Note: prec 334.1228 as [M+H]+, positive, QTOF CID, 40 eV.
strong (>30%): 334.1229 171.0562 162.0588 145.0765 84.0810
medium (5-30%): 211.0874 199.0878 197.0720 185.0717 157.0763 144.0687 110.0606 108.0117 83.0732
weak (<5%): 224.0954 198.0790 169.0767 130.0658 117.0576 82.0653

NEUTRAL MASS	333.1147
PRECURSOR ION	C16H20N3O3S+
DIAGNOSTIC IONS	84.0810 = tetrahydropyridinium (piperidine type)
FORMULA	C16H19N3O3S
RDBE	9
GROUPS	amide; sulfonamide; benzene ring; pyridine; piperidine
SMILES	C1CCC(C(=O)Nc2cnc3ccccc3c2)CN1S(C)(=O)=O
NAME	1-methanesulfonyl-N-(quinolin-3-yl)piperidine-3-carboxamide
